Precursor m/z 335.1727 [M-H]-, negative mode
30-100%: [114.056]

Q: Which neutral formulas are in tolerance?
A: C16H24N4O4 (+0.7 ppm), C11H24F4N4O3 (+4.5 ppm), C16H24F4N2O (-7.4 ppm); 28 CHNOPSFCl formulas within 10 ppm
Q: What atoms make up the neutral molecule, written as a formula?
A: C16H24N4O4
Q: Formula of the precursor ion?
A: C16H23N4O4-
Q: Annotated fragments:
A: 114.056 C5H8NO2-
Q: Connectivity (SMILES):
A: CC(NC(=O)N1CCC(C(=O)O)C1)c1nc(C2CCCCC2)no1
Q: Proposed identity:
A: 1-{[1-(3-cyclohexyl-1,2,4-oxadiazol-5-yl)ethyl]carbamoyl}pyrrolidine-3-carboxylic acid
Q: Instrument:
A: Bruker timsTOF Pro 2
Q: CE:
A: 60 eV
Q: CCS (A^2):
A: 192.3
